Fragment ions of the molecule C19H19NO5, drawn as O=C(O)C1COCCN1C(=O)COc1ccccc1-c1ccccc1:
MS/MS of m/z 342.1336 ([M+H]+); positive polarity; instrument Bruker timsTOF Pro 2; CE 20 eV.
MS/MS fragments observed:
strong (>30%): 342.1342 296.1285 183.0811
medium (5-30%): 268.1341 165.0707 155.0861 144.0663 132.0664 86.0609
weak (<5%): 172.0612 127.0638 116.0715
